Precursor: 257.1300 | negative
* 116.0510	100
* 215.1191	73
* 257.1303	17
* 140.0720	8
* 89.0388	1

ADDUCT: [M-H]-
FORMULA: C15H18N2O2
NEUTRAL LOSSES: C2H2O (ketene) to 215.1191
GROUPS: amide, benzene ring, alkyne
SMILES: C#Cc1cccc(NC(=O)C(NC(C)=O)C(C)C)c1
INSTRUMENT: Bruker timsTOF Pro 2
COLLISION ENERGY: stepped 20/40/60 eV
CCS: 165.7
